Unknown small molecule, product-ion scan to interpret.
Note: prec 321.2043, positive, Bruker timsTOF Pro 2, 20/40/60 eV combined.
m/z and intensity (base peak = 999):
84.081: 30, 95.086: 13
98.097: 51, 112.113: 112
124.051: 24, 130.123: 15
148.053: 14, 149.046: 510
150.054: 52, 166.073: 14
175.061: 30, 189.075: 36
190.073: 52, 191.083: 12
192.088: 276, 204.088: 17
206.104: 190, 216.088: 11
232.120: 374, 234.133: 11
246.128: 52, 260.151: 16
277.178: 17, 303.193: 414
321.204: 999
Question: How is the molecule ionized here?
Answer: [M+H]+
Question: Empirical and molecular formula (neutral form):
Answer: C15H24N6O2
Question: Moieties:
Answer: alcohol, tertiary amine, piperazine, pyrazole, pyrimidine
Question: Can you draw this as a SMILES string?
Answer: CC1CN(CC(C)(C)O)CCN1c1nc2c(cnn2C)c(=O)[nH]1
